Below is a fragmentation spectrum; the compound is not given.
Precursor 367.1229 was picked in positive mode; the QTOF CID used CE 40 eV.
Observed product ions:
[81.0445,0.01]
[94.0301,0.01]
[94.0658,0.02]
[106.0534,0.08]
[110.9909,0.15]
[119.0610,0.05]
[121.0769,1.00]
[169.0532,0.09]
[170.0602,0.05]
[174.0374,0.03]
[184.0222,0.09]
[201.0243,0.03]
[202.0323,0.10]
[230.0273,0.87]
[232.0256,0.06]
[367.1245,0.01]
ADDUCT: [M+H]+
FORMULA: C19H18N4O2S
SMILES: O=C(Nc1cccc(C(=O)N2CCCC2c2ncc[nH]2)c1)c1cccs1
